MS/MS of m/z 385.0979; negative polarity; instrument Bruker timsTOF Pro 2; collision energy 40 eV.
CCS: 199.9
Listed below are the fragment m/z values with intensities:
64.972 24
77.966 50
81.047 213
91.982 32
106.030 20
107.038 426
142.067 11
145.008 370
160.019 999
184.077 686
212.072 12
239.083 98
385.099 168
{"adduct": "[M-H]-", "neutral_mass": "386.1049", "precursor_ion": "C18H17N4O4S-", "formula": "C18H18N4O4S", "rdbe": "12", "smiles": "Cn1cnc(S(=O)(=O)NCC(=O)Nc2ccc(Oc3ccccc3)cc2)c1", "name": "2-(1-methyl-1H-imidazole-4-sulfonamido)-N-(4-phenoxyphenyl)acetamide"}
